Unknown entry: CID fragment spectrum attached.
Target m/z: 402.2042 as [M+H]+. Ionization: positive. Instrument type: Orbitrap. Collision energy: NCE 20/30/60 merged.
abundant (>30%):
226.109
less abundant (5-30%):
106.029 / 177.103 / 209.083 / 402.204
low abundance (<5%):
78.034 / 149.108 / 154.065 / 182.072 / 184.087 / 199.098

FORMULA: C22H23N7O
GROUPS: amide; aniline nitrogen; benzene ring; pyridine; pyrazole; pyrimidine
SMILES: Cc1ccc(-c2nn(C(C)(C)CNC(=O)c3ccncc3)c3ncnc(N)c23)cc1
